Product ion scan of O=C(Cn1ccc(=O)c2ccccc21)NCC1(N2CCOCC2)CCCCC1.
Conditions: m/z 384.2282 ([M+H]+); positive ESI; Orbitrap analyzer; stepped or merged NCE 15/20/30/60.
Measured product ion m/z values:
146.0600 100
384.2276 88
297.1600 83
158.0601 46
95.0855 28
203.0817 27
67.0541 13
88.0756 12
186.0551 11
93.0698 10
159.0680 7
130.0652 4
55.0542 4
91.0542 4
124.1121 3
70.0651 3
